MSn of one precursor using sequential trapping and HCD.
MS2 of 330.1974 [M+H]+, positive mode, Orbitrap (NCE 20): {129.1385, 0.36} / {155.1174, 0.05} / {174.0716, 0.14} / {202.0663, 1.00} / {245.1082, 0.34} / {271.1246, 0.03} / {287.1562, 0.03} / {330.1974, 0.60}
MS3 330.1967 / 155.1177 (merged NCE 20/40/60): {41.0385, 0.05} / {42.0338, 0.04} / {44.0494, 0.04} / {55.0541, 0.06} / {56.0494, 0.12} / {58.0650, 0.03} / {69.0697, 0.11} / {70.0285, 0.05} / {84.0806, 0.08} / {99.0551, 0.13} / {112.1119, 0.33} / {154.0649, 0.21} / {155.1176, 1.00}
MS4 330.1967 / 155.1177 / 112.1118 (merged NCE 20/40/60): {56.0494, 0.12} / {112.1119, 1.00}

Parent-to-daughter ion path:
C19H25FN3O+, minus C11H10FN gives C8H15N2O+, minus CHNO gives C7H14N+
{"formula": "C19H24FN3O", "name": "2-[1-(4-FLUOROPHENYL)-1H-PYRROL-2-YL]-1-(4-PROPYLPIPERAZIN-1-YL)ETHAN-1-ONE", "smiles": "CCCN1CCN(C(=O)Cc2cccn2-c2ccc(F)cc2)CC1"}
